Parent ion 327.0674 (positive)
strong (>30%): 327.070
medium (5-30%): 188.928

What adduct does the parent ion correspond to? [M+Na]+
Which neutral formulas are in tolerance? C11H11F3N4O3 (-0.5 ppm), C14H10F2N4O2 (+3.3 ppm), C10H18F2O6S (-3.4 ppm); 31 CHNOPSFCl formulas within 5 ppm
Chemical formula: C11H11F3N4O3
MS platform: Orbitrap ID-X
CE: NCE 20/30/60 merged
